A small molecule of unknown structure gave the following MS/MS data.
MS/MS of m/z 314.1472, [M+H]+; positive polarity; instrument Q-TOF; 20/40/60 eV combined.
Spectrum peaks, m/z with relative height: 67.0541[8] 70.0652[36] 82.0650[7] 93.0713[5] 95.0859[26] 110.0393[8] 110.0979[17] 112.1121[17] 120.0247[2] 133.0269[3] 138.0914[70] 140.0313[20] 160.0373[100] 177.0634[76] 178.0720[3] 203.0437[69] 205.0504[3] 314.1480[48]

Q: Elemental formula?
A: C15H18F3N3O
Q: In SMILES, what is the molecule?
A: O=C(NCc1cccc(C(F)(F)F)n1)NCC1CC1C1CC1
